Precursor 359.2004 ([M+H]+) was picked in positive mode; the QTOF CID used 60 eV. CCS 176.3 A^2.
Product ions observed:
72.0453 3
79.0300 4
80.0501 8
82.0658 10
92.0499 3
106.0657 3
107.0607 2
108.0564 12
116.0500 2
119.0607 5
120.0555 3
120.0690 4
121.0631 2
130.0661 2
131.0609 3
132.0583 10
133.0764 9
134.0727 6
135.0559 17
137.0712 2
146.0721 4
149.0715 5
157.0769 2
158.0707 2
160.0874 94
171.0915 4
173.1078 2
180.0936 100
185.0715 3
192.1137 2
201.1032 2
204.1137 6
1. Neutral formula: C18H23FN6O
2. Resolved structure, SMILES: CN(C)C(=O)c1ccc(N(C)CC2CC(F)CN2c2ccncn2)nc1
